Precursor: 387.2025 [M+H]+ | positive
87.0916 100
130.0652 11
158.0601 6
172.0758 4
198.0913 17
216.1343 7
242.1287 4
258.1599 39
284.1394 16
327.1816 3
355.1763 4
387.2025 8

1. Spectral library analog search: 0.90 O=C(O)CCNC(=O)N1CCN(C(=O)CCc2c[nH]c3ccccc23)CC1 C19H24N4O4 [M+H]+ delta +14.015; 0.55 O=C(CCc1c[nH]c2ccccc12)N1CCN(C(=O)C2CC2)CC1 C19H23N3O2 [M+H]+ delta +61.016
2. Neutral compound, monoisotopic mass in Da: 386.1954
3. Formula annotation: C20H26N4O4
4. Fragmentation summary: 355.1763 C19H23N4O3+; 284.1394 C16H18N3O2+; 258.1599 C15H20N3O+; 216.1343 C9H18N3O3+; 198.0913 C13H12NO+; 172.0758 C11H10NO+; 130.0652 C9H8N+; 87.0916 C4H11N2+
5. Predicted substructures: ester; amide; methoxy; urea; benzene ring; indole; piperazine
6. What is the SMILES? COC(=O)C(C)NC(=O)N1CCN(C(=O)CCc2c[nH]c3ccccc23)CC1
7. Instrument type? Orbitrap ID-X
8. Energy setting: 20% (normalized)
